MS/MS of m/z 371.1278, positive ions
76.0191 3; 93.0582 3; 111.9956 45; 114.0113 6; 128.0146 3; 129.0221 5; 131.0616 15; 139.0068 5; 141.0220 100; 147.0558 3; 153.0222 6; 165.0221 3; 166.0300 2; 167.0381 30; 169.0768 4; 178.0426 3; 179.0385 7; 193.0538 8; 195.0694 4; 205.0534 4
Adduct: [M+H]+
Formula: C19H19ClN4O2
Precursor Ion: C19H20ClN4O2+
Fragments: 193.0538 C10H10ClN2+; 179.0385 C9H8ClN2+; 167.0381 C8H8ClN2+; 141.0220 C6H6ClN2+; 111.9956 C5H3ClN+
Rdbe: 12
Smiles: COc1ccc(-c2noc(C3CCN(c4ccc(Cl)cn4)CC3)n2)cc1
Instrument: Bruker timsTOF Pro 2
Collision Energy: 60 eV
Ccs: 180.8
